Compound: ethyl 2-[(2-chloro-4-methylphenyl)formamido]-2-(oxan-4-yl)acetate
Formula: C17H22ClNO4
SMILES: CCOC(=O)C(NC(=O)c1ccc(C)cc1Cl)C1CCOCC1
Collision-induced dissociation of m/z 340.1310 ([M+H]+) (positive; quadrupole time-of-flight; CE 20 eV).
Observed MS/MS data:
abundant, above 30% of base peak: 153.011 [C8H6ClO+],266.095 [C14H17ClNO2+]
less abundant, 5-30%: 294.090 [C15H17ClNO3+]
low abundance, below 5%: 340.131 [C17H23ClNO4+]
CCS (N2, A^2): 177.7
